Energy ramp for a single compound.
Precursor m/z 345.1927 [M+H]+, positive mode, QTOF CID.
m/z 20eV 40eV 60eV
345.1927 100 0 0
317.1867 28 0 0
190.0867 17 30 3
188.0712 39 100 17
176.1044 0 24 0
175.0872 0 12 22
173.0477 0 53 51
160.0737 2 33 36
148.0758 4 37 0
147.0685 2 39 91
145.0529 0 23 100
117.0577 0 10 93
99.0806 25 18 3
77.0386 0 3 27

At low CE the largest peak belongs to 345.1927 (C18H25N4O3+); by high CE, 145.0529 (C7H5N4+) is largest.
Give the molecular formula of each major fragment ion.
147.0685 C7H7N4+; 145.0529 C7H5N4+; 99.0806 C6H11O+; 77.0386 C6H5+
What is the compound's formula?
C18H24N4O3
Deduced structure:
COc1ccc(-n2nnc(C(=O)N(C)C(C)C3CCCO3)c2C)cc1
